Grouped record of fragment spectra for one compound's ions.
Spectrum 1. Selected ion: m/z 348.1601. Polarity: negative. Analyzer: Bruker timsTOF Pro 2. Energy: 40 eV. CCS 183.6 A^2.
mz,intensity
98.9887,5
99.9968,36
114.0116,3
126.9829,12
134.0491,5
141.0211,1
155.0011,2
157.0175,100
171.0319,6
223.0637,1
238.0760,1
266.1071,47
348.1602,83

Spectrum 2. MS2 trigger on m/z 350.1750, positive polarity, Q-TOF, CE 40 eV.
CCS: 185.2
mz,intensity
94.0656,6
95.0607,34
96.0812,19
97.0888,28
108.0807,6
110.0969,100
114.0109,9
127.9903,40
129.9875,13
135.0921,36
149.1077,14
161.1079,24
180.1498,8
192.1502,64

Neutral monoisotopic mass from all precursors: 349.1674 from 348.1601 as [M-H]-, 349.1677 from 350.1750 as [M+H]+.
Formula: C17H24ClN5O
Fragments: from the [M-H]- precursor, 266.1071 C13H17ClN3O-, 157.0175 C6H6ClN2O-, 99.9968 C4H3ClN-, 98.9887 C4H2ClN-
Smiles: CN(CC1CCCN(C)C1c1ccnn1C)C(=O)c1cc(Cl)c[nH]1
